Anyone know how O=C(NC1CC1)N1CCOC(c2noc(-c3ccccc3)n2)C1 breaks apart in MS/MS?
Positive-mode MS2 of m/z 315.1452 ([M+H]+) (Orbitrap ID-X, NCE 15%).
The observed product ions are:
INTENSE | 105.0333, 232.1079 [C12H14N3O2+], 258.0871 [C13H12N3O3+]
MODERATE | 272.1393, 315.1448 [C16H19N4O3+]
FAINT | 86.0598 [C4H8NO+]
